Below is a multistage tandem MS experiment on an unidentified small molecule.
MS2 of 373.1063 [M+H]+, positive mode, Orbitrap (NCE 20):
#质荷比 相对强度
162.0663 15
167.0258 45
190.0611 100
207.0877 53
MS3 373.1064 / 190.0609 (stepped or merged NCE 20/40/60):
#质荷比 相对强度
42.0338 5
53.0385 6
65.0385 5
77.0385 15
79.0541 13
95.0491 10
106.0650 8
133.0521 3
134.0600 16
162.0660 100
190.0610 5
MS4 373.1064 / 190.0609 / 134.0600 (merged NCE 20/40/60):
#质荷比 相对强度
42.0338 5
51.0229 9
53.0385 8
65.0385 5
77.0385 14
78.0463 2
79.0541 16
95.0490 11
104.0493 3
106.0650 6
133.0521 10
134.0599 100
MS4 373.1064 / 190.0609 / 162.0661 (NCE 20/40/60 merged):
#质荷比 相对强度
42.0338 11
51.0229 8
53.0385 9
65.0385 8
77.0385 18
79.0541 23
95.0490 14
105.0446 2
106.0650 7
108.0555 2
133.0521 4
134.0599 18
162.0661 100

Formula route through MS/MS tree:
C18H18ClN4O3+, minus C9H10ClNO gives C9H8N3O2+, minus CN2O gives C8H8NO+
C18H18ClN4O3+, minus C9H10ClNO gives C9H8N3O2+, minus CO gives C8H8N3O+
1. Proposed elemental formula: C18H17ClN4O3
2. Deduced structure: Cc1nc2cc[nH]n2c(=O)c1CC(=O)NC1CCOc2c(Cl)cccc21
